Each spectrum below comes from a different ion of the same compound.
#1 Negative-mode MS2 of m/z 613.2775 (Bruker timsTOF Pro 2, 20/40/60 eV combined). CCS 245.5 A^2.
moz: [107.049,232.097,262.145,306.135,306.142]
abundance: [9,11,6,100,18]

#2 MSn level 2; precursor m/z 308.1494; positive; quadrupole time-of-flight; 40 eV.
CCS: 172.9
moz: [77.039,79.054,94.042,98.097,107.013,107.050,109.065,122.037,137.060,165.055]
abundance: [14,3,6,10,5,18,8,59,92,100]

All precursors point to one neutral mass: 307.1424 from 613.2775 as [2M-H]-, 307.1421 from 308.1494 as [M+H]+.
formula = C16H21NO5
fragments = from the [M+H]+ precursor, 165.055 C9H9O3+; 137.060 C8H9O2+; 122.037 C7H6O2+; 107.050 C7H7O+; 77.039 C6H5+
smiles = COc1cc(OC)cc(C(=O)NC2(C(=O)O)CCCCC2)c1
